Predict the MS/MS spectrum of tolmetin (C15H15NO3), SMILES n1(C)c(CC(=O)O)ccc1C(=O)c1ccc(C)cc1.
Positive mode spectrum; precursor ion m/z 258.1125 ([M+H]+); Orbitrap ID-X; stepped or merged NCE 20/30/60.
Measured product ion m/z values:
65.0383 48 C5H5+
91.0539 445 C7H7+
109.0645 185
119.0488 999 C8H7O+
166.0498 29 C8H8NO3+
258.1124 74 C15H16NO3+
